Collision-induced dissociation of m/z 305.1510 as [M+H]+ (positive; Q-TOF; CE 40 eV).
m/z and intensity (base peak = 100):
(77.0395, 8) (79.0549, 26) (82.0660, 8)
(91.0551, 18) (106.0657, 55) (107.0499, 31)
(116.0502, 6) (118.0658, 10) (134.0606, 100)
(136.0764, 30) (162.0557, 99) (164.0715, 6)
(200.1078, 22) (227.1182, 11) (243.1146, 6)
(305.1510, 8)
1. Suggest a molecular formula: C16H20N2O4
2. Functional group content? carboxylic acid, amide, pyridine, piperidine
3. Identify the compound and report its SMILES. O=C(O)CC1CCN(C(=O)c2cc(C3CC3)[nH]c(=O)c2)CC1
